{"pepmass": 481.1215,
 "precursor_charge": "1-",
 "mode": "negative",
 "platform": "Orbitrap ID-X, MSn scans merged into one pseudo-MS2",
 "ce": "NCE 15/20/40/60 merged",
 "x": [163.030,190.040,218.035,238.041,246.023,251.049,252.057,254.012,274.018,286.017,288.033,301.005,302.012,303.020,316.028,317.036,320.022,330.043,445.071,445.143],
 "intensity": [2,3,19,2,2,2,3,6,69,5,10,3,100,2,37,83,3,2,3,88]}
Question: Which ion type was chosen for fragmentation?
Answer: [M+Cl]-
Question: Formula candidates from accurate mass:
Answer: C22H24ClFN4O3 (0.0 ppm), C11H22F3N10O4P (+1.3 ppm), C12H27FN8O5S2 (-2.0 ppm), C14H23ClN10O5 (-4.6 ppm), C16H29Cl2FN4O5 (+4.9 ppm); 128 CHNOPSFCl formulas within 5 ppm
Question: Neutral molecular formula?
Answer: C22H24ClFN4O3
Question: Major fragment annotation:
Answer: 445.143 C22H23ClFN4O3-
Question: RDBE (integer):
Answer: 12
Question: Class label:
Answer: Organoheterocyclic compounds > Diazanaphthalenes > Benzodiazines
Question: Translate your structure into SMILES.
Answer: COc1cc2ncnc(Nc3ccc(F)c(Cl)c3)c2cc1OCCCN1CCOCC1
Question: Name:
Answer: Gefitinib
